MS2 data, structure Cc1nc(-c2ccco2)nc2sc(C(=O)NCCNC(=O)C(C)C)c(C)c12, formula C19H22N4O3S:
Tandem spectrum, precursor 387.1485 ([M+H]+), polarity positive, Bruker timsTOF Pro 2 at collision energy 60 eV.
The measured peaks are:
(109.0113, 12); (136.0223, 42); (169.0765, 16); (188.0414, 17); (197.0720, 19); (200.0410, 13); (201.0492, 72); (203.0645, 36); (229.0442, 100); (246.0704, 19); (257.0393, 24); (274.0661, 12)
Ion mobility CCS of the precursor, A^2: 196.6
